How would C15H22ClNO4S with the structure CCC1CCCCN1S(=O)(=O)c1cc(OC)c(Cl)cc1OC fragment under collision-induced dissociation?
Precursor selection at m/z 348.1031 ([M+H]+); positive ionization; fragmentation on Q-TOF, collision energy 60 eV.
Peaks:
DOMINANT: 77.0386 84.0807 108.0573 110.9999 125.9872
INTERMEDIATE: 75.0228 109.0289 112.1125 124.0524 128.0026 140.9741 141.0113 143.9972 159.0212
